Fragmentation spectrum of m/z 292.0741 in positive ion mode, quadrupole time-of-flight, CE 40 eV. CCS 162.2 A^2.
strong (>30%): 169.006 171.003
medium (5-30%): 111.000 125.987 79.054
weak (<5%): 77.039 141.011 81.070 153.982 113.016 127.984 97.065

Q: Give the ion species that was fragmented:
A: [M+H-NH3]+
Q: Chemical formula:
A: C15H17ClN2O3
Q: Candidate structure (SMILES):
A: COc1cc(Cl)ccc1C(=O)N1C2CCC1(C(N)=O)CC2
